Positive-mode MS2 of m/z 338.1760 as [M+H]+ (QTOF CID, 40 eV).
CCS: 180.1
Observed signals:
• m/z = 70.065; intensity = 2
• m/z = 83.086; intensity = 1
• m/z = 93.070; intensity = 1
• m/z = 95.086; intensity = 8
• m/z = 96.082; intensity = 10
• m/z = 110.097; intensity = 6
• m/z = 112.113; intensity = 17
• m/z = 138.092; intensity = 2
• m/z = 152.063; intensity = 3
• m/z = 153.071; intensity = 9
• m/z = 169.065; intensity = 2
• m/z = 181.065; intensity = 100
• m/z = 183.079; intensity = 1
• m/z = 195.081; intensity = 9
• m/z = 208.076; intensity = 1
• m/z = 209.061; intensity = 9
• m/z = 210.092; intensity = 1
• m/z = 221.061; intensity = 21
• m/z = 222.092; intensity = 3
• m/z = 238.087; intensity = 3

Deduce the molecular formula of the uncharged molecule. C21H23NO3. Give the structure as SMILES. CCC1(O)CCN(C(=O)Cc2cc3c(ccc4ccccc43)o2)CC1.
